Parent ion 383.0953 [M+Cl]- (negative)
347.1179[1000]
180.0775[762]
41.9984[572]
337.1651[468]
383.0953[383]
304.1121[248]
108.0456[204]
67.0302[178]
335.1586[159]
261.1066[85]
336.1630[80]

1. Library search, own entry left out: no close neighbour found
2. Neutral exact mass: 348.1256
3. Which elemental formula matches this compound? C16H20N4O3S
4. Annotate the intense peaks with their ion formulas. 347.1179 C16H19N4O3S-; 180.0775 C8H10N3O2-; 67.0302 C3H3N2-; 41.9984 CNO-
5. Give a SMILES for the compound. CC(Cc1ccsc1)NC(=O)NCc1cn(C2CC2)c(=O)[nH]c1=O
6. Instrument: Orbitrap ID-X, MSn scans merged into one pseudo-MS2
7. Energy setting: stepped or merged NCE 15/20/40/60
